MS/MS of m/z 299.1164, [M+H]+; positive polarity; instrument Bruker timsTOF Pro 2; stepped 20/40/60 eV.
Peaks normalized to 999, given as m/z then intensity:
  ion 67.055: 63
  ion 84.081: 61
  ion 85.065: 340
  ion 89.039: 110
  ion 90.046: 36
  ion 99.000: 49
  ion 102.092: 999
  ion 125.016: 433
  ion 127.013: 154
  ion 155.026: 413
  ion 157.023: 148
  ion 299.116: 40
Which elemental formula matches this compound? C14H19ClN2O3. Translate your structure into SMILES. COc1cc(Cl)ccc1CNC(=O)NCC1CCCO1.
